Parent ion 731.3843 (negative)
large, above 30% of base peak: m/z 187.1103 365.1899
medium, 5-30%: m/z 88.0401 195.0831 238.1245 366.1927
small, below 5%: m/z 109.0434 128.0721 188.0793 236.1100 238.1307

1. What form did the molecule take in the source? [2M-H]-
2. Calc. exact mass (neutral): 366.1955
3. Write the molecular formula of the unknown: C19H27FN2O4
4. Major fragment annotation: 238.1245 C13H17FNO2-, 187.1103 C8H15N2O3-, 88.0401 C3H6NO2-
5. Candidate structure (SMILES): C1CN(C(=O)CC(C)Cc2cccc(F)c2)CC(CN(C)CC(=O)O)O1
6. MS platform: Bruker timsTOF Pro 2
7. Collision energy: 60 eV
8. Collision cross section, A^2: 264.5
